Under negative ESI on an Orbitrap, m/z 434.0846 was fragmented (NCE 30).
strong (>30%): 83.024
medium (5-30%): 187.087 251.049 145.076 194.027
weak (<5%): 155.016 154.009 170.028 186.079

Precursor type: [M-H]-. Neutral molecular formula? C19H21N3O5S2. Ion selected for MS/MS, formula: C19H20N3O5S2-. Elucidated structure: Cc1ccc(S(=O)(=O)Cc2noc(CCNS(=O)(=O)c3ccc(C)cc3)n2)cc1. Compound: 4-METHYL-N-(2-{3-[(4-METHYLBENZENESULFONYL)METHYL]-1,2,4-OXADIAZOL-5-YL}ETHYL)BENZENE-1-SULFONAMIDE.
